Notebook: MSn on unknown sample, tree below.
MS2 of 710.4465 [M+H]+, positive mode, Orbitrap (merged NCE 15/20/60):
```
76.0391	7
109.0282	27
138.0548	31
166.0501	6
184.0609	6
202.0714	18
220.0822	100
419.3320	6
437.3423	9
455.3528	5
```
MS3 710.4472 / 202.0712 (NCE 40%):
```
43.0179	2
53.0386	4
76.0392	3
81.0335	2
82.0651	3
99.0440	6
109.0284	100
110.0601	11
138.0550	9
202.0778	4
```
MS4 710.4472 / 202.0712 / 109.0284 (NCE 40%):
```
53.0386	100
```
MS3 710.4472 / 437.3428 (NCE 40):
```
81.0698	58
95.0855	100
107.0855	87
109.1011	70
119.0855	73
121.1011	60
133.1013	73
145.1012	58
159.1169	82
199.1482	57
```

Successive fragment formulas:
C38H64NO11+, minus C30H52O6 gives C8H12NO5+, minus C2H7NO3 gives C6H5O2+
C38H64NO11+, minus C8H19NO9 gives C30H45O2+
Formula	C38H63NO11
Smiles	CC(O)(CC(=O)NCC(=O)O)CC(=O)OC1C(O)CC2(C)C3=C(CCC2C1(C)C)C1(C)CCC(C(CO)CCC(O)C(C)(C)O)C1(C)C(O)C3
Name	Fasciculic acid C
